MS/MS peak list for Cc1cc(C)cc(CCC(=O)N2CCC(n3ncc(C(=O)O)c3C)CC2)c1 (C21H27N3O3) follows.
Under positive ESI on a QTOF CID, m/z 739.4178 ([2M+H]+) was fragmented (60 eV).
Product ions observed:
84.081 <3> [C5H10N+]  119.086 <11> [C9H11+]  133.104 <9>  192.118 <3>  210.124 <100> [C10H16N3O2+]
244.169 <7> [C16H22NO+]  370.212 <16> [C21H28N3O3+]
